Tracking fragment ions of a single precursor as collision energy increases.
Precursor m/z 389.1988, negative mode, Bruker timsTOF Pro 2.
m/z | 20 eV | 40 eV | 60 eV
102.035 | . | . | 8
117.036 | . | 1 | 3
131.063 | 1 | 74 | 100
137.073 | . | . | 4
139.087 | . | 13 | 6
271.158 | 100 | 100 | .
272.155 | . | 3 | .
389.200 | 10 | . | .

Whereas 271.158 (C15H19N4O-) is the most intense fragment under gentle conditions, 131.063 (C8H7N2-) prevails under harsh ones.
Adduct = [M-H]-
Fragments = 271.158 C15H19N4O-, 139.087 C7H11N2O-, 131.063 C8H7N2-
Formula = C23H26N4O2
Smiles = CC(NC(=O)C1CCCN1C(=O)Cc1ccccc1)c1nc2ccccc2n1C
